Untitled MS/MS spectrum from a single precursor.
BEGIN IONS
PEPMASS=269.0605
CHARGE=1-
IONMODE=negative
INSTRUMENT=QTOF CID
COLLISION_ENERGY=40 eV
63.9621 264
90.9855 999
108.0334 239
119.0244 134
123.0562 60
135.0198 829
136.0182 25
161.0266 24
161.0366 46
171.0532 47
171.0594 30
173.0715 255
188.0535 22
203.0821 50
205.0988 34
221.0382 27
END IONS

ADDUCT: [M-H]-
FORMULA: C11H14N2O4S
GROUPS: amide; methoxy; pyridine
SMILES: c1cnc(OC)c(NC(=O)C2CCS(=O)(=O)C2)c1
